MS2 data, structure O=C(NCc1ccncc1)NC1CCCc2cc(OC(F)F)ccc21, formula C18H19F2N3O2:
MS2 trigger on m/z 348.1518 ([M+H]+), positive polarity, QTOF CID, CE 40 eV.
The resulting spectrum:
(80.050,3) / (93.058,3) / (107.061,26) / (109.047,2) / (128.063,2) / (129.071,15) / (134.049,3) / (135.056,57) / (147.081,17) / (149.077,8) / (151.075,10) / (152.082,10) / (157.067,5) / (197.078,100)
CCS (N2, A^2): 174.1
